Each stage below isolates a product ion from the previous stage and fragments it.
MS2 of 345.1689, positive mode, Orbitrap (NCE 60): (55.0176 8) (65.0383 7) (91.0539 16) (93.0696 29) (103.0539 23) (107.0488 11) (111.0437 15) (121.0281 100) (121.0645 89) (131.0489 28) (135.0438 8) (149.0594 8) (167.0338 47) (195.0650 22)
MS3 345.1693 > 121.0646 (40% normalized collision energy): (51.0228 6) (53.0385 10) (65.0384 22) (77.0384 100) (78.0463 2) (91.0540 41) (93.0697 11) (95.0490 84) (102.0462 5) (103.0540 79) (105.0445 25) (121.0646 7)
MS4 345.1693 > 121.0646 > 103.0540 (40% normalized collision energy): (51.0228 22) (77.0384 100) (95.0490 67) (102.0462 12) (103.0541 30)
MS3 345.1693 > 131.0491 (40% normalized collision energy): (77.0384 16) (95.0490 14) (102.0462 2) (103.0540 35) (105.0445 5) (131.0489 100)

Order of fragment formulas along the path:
C20H25O5+ -(C12H16O4)-> C8H9O+ -(H2O)-> C8H7+
C20H25O5+ -(C11H18O4)-> C9H7O+
1. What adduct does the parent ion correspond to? [M+H]+
2. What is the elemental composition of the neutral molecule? C20H24O5
3. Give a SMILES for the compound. CCOc1cc(C(=O)c2ccccc2OCC)c(OCC)cc1OC
